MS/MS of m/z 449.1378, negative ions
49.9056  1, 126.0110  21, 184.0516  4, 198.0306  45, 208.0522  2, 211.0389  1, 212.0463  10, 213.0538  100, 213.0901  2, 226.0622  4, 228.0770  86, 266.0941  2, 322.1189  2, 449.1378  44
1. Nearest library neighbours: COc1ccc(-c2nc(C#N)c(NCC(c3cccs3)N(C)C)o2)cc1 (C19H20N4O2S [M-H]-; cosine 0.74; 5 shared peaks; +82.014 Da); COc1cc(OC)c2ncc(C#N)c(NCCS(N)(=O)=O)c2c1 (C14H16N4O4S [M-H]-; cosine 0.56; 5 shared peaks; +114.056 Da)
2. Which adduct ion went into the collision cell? [M-H]-
3. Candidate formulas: C12H23ClF4N10S (-0.4 ppm), C18H24ClN8O2P (+0.5 ppm), C24H23ClN4O3 (-1.8 ppm); 137 CHNOPSFCl formulas within 5 ppm
4. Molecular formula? C24H23ClN4O3
5. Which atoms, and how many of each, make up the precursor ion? C24H22ClN4O3-
6. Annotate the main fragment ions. 228.0770 C12H10N3O2-; 226.0622 C12H8N3O2-; 212.0463 C11H6N3O2-; 184.0516 C10H6N3O-; 126.0110 C6H5ClN-
7. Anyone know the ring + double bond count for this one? 15
8. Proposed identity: N-(3-CHLOROPHENYL)-1-(3-CYANO-6,7-DIMETHOXYQUINOLIN-4-YL)PIPERIDINE-4-CARBOXAMIDE
9. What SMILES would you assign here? COc1cc2ncc(C#N)c(N3CCC(C(=O)Nc4cccc(Cl)c4)CC3)c2cc1OC
10. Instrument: Orbitrap ID-X
11. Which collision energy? NCE 20/45/60 merged
